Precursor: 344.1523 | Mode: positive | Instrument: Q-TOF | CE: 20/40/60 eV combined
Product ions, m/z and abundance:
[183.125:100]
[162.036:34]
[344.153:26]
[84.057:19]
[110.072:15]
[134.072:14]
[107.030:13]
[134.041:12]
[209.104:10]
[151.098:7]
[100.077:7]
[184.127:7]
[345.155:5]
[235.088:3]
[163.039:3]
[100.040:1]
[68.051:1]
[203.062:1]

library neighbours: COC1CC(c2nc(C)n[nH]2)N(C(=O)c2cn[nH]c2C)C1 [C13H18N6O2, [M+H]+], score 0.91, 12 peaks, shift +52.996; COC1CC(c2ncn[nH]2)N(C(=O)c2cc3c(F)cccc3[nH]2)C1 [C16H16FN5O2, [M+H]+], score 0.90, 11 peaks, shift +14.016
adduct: [M+H]+
formula: C17H18FN5O2
smiles: COC1CC(c2nc(C)n[nH]2)N(C(=O)c2cc3cc(F)ccc3[nH]2)C1
